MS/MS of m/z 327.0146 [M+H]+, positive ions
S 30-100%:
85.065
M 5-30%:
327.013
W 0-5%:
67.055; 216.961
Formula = C13H12BrFN2O2
Groups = benzene ring, aryl fluoride, aryl bromide
Smiles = Fc1cc(-c2noc(C3CCCCO3)n2)ccc1Br
Instrument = Bruker timsTOF Pro 2
Collision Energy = 20 eV
Ccs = 165.2
